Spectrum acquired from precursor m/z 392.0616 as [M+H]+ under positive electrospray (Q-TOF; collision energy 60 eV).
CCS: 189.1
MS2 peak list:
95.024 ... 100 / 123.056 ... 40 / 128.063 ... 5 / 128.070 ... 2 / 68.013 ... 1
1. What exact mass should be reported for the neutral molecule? 391.0532
2. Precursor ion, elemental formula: C17H19BrN3O3+
3. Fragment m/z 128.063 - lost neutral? C7H11BrN3O3
4. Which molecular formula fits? C17H18BrN3O3
5. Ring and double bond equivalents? 10
6. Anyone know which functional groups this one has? carboxylic acid; amide; benzene ring; pyrrolidine; pyrazole; aryl bromide
7. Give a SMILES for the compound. CCn1cc(C(=O)N2CC(C(=O)O)C(c3ccc(Br)cc3)C2)cn1
